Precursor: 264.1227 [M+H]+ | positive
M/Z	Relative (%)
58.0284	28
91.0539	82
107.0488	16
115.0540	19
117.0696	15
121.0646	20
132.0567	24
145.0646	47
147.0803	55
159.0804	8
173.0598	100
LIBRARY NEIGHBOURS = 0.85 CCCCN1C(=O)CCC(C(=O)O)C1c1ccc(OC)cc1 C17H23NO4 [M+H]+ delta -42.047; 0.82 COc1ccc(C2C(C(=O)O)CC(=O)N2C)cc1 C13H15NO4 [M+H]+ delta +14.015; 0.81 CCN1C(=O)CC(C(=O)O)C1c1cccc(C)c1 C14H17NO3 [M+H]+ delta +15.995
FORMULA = C14H17NO4
FRAGMENTS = 173.0598 C11H9O2+; 147.0803 C10H11O+; 91.0539 C7H7+
DIAGNOSTIC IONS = 91.0539 = benzyl/tropylium
SMILES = COc1ccc(C2C(C(=O)O)CCC(=O)N2C)cc1
INSTRUMENT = Orbitrap ID-X
COLLISION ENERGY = 60% (normalized)
